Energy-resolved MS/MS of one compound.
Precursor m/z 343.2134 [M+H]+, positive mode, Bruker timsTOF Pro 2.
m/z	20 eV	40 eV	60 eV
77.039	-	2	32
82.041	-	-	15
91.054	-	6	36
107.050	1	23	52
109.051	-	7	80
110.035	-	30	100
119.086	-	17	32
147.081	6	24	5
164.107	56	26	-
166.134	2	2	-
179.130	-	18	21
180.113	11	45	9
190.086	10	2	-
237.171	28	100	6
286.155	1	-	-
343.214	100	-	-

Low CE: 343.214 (C19H27N4O2+) most intense. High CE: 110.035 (C4H4N3O+) most intense.
fragments: 237.171 C12H21N4O+; 180.113 C9H14N3O+; 179.130 C9H15N4+; 164.107 C10H14NO+; 147.081 C10H11O+; 119.086 C9H11+; 110.035 C4H4N3O+; 109.051 C4H5N4+
formula: C19H26N4O2
smiles: CC(C)CCn1ccc(NC(=O)N2Cc3ccccc3OCC2C)n1
